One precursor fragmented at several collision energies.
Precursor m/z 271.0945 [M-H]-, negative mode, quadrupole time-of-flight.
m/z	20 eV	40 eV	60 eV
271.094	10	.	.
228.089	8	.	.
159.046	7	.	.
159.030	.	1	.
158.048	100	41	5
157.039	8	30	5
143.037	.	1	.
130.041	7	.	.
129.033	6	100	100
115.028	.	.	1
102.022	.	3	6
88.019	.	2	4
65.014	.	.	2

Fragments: 158.048 C7H4N5-
Formula: C12H12N6O2
Smiles: CC(C)(C(N)=O)c1nc(-c2ccc3[nH]nnc3c2)no1
